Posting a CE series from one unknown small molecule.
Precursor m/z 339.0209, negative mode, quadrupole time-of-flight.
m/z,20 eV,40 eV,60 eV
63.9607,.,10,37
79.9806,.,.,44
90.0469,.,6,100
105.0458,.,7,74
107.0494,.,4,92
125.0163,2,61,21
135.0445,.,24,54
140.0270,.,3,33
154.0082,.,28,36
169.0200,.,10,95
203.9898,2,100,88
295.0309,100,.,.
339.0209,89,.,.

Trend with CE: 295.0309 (C13H12ClN2O2S-) dominant early, 90.0469 (C7H6-) dominant late.
adduct: [M-H]-
fragments: 295.0309 C13H12ClN2O2S-; 135.0445 C8H7O2-; 107.0494 C7H7O-; 105.0458 C6H5N2-; 90.0469 C7H6-; 79.9806 H2NO2S-; 63.9607 O2S-
formula: C14H13ClN2O4S
name: 4-{[(4-chloropyridin-2-yl)methyl]sulfamoyl}-3-methylbenzoic acid
smiles: Clc1ccnc(CNS(=O)(=O)c2ccc(C(=O)O)cc2C)c1
